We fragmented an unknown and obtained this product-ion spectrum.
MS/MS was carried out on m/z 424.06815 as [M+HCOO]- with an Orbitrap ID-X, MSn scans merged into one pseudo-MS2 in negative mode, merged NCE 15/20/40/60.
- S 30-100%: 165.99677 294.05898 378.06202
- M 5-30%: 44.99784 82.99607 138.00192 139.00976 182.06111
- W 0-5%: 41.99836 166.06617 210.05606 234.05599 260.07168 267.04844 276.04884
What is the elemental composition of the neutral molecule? C21H17NO2S2. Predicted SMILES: O=C(NCC(O)(c1ccsc1)c1cccs1)c1cccc2ccccc12.
